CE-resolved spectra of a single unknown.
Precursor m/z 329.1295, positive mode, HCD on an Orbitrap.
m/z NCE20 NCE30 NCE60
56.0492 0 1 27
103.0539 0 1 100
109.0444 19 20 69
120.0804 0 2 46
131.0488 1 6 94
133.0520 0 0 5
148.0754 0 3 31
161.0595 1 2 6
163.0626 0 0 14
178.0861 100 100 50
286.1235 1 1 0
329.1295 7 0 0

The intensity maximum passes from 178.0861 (C10H12NO2+) at low energy to 103.0539 (C8H7+) at high energy.
Adduct	[M+H-H2O]+
Fragments	178.0861 C10H12NO2+, 163.0626 C9H9NO2+, 148.0754 C9H10NO+, 131.0488 C9H7O+, 120.0804 C8H10N+, 109.0444 C7H6F+, 103.0539 C8H7+, 56.0492 C3H6N+
Formula	C18H19FN2O4
Smiles	CC(O)(CNC(=O)NCc1ccc(F)cc1)c1ccc2c(c1)OCO2
